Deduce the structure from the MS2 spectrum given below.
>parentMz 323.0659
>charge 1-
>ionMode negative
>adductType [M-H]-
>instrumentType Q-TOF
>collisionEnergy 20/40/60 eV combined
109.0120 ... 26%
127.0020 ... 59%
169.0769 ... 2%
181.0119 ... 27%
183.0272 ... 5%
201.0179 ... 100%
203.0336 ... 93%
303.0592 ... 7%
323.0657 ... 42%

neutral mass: 324.0733
fragments: 203.0336 C12H8FS-, 201.0179 C12H6FS-, 181.0119 C12H5S-, 127.0020 C6H4FS-, 109.0120 C6H5S-
formula: C18H13FN2OS
rdbe: 13
smiles: O=C(Nc1ccncc1)c1c(F)cccc1Sc1ccccc1
